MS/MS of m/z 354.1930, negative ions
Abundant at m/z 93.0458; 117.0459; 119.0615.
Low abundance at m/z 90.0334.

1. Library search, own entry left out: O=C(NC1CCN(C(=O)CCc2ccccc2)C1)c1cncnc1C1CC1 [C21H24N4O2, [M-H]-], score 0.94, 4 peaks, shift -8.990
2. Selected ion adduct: [M-H]-
3. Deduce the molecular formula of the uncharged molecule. C19H25N5O2
4. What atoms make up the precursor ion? C19H24N5O2-
5. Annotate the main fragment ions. 119.0615 C7H7N2-, 117.0459 C7H5N2-, 93.0458 C5H5N2-
6. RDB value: 10
7. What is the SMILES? Cc1nn(C)c(C)c1C1OCCC1CNC(=O)c1cncnc1C1CC1
8. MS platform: Bruker timsTOF Pro 2
9. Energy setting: 60 eV
10. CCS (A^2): 189.7
